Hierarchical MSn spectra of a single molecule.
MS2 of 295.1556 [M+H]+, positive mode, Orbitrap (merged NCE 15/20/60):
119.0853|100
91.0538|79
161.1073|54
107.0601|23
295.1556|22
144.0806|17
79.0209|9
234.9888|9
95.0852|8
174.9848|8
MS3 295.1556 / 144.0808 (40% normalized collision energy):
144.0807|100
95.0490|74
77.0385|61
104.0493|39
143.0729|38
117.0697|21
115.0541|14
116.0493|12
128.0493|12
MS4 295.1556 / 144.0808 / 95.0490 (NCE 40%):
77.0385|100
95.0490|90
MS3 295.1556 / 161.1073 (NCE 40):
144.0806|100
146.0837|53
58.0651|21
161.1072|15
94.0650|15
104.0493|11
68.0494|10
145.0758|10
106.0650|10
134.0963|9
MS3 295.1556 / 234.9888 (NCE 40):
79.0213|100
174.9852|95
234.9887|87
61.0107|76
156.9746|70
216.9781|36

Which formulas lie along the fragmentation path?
C17H19N4O+, minus C7H6N2O gives C10H13N2+
{"formula": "C17H18N4O", "smiles": "CC(c1cnccn1)c1nc(C(C)(C)c2ccccc2)no1"}
